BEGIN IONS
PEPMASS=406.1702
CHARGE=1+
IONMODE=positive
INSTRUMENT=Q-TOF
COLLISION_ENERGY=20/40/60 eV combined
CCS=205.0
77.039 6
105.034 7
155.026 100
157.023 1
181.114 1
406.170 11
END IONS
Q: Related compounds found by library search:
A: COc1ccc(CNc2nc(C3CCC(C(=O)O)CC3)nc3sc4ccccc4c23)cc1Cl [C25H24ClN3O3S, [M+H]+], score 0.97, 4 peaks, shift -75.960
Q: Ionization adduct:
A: [M+H]+
Q: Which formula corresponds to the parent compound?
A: C21H25ClFN3O2
Q: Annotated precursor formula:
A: C21H26ClFN3O2+
Q: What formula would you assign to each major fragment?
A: 155.026 C8H8ClO+
Q: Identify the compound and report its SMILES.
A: COc1ccc(CNCCC(=O)N2CCN(c3ccc(F)cc3)CC2)cc1Cl
Q: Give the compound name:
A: 3-{[(3-chloro-4-methoxyphenyl)methyl]amino}-1-[4-(4-fluorophenyl)piperazin-1-yl]propan-1-one
